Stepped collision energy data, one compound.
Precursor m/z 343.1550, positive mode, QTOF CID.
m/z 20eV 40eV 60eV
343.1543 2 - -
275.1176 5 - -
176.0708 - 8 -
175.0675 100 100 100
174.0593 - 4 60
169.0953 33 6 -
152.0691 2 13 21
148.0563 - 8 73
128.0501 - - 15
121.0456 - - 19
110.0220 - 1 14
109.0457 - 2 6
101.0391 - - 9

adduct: [M+H]+
formula: C16H18F4N4
smiles: Fc1ccc(C(NC2CCN(CC(F)(F)F)C2)c2ncc[nH]2)cc1
